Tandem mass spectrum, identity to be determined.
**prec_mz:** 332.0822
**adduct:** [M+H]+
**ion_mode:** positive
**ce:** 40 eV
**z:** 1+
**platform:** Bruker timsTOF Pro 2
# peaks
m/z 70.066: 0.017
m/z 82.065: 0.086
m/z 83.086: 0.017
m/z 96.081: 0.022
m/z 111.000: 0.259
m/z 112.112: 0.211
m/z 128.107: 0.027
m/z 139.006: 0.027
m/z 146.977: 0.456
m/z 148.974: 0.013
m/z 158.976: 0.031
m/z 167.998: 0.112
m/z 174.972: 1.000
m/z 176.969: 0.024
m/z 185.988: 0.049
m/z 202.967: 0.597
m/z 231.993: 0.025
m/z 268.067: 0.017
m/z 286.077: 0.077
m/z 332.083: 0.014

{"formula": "C15H19Cl2NO3", "smiles": "CCC1(O)CCN(C(C(=O)O)c2ccc(Cl)c(Cl)c2)CC1", "name": "2-(3,4-dichlorophenyl)-2-(4-ethyl-4-hydroxypiperidin-1-yl)acetic acid"}
